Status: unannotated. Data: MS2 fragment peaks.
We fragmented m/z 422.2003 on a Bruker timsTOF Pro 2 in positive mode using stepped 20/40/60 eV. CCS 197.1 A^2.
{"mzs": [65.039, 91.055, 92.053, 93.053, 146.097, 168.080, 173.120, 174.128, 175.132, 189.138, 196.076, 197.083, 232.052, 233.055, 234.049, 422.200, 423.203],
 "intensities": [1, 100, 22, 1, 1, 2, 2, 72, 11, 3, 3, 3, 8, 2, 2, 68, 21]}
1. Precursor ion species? [M+H]+
2. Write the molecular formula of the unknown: C25H28ClN3O
3. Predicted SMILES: Clc1ccc(OCc2cccnc2)c(CNC2CCN(Cc3ccccc3)CC2)c1
